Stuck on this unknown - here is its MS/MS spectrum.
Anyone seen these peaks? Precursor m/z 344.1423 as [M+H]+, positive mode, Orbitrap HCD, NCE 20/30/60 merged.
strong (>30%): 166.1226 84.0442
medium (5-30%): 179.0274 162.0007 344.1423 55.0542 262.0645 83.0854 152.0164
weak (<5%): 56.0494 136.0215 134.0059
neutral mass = 343.1354
fragments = 179.0274 C8H7N2OS+, 166.1226 C10H16NO+, 162.0007 C8H4NOS+, 84.0442 C4H6NO+, 55.0542 C4H7+
formula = C18H21N3O2S
rdbe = 10
smiles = O=C(NC1CC(=O)N(C2CCCCC2)C1)c1cnc2ccsc2c1
